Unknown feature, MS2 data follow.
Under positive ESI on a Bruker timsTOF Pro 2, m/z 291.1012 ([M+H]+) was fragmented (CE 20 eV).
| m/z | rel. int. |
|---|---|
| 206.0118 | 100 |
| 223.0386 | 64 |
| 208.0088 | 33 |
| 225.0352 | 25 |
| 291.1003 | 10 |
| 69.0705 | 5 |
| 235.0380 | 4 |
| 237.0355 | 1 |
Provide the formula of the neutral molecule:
C14H15ClN4O
SMILES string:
C(=O)(NC1(C)CCC1)c1cnn(-c2ccc(Cl)cc2)n1
